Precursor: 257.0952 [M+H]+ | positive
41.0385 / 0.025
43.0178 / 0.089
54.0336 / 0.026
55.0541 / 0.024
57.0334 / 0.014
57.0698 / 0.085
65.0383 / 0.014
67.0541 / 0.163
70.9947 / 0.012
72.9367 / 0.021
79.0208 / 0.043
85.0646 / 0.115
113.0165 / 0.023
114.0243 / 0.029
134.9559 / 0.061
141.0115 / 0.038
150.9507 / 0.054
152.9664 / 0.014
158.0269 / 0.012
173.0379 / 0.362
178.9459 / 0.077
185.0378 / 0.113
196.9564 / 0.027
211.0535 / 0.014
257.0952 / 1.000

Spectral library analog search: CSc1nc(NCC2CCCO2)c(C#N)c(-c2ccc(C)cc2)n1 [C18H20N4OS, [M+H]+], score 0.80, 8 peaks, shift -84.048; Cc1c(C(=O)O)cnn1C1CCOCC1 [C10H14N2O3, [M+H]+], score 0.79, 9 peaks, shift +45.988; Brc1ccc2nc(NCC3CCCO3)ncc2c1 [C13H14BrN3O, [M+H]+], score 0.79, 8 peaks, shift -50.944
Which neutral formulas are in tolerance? C9H18F2N2S2 (-0.1 ppm), C11H16N2O3S (-0.9 ppm), C12H9FN6 (+2.5 ppm); 12 CHNOPSFCl formulas within 5 ppm
Formula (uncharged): C11H16N2O3S
Elemental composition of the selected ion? C11H17N2O3S+
What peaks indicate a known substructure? 57.0698 = butyl cation
Connectivity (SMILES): COC(=O)c1sc(NCC2CCCO2)nc1C
MS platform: Orbitrap ID-X
Energy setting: NCE 20/45/60 merged
